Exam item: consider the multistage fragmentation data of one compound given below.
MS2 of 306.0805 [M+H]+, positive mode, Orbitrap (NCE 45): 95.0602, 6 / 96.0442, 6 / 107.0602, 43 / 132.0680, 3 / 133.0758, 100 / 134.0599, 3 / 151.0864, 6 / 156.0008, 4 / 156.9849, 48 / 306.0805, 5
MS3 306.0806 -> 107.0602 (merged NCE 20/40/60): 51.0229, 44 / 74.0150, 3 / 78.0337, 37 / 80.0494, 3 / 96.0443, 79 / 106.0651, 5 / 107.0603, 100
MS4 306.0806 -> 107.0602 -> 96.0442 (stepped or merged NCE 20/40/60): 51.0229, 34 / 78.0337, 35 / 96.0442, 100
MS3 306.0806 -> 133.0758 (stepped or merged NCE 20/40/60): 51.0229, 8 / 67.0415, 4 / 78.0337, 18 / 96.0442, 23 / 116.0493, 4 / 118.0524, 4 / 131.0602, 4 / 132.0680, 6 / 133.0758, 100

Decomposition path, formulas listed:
C15H14ClFN3O+ -(C9H7ClFNO)-> C6H7N2+
C15H14ClFN3O+ -(C7H5ClFNO)-> C8H9N2+
1. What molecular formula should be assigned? C15H13ClFN3O
2. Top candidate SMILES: O=C(NC1CN(c2ccccn2)C1)c1ccc(F)cc1Cl
